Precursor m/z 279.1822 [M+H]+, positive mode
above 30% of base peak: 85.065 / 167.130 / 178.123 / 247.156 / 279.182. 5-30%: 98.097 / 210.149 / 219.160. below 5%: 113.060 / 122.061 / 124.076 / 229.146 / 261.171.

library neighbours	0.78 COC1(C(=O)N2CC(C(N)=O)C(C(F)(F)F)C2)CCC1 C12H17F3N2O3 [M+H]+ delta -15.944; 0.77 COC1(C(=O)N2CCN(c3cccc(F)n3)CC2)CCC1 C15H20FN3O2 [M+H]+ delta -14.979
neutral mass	278.1743
candidate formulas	C14H22N4O2 (+2.3 ppm), C14H30OS2 (+4.0 ppm), C13H27ClN2O2 (-4.3 ppm), C9H23ClN8 (+5.4 ppm), C13H26O6 (+7.1 ppm); 8 CHNOPSFCl formulas within 10 ppm
formula	C14H22N4O2
smiles	COC1(C(=O)N2CCCC(Cn3cncn3)C2)CCC1
instrument	Bruker timsTOF Pro 2
collision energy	20 eV
ccs	165.3
